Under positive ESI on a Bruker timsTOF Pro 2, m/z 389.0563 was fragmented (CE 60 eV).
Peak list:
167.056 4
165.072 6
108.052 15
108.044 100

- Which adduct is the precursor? [M+NH4]+
- Molecular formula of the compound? C15H14ClNO6S
- Ion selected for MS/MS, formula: C15H18ClN2O6S+
- Fragmentation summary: 108.044 C6H6NO+
- Which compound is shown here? 2-[4-(4-chloro-3-methoxybenzenesulfonamido)phenoxy]acetic acid
- Structural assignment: C(Oc1ccc(NS(=O)(=O)c2ccc(Cl)c(OC)c2)cc1)C(=O)O
